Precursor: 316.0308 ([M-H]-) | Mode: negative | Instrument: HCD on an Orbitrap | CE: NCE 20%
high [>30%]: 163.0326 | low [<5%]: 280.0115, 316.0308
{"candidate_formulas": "C15H12ClN3OS (-2.8 ppm), C16H7N5OS (+3.0 ppm), C12H15NO5S2 (-3.4 ppm); 35 CHNOPSFCl formulas within 5 ppm", "formula": "C15H12ClN3OS", "smiles": "Cc1cccc2sc(NC(=O)Nc3ccc(Cl)cc3)nc12"}
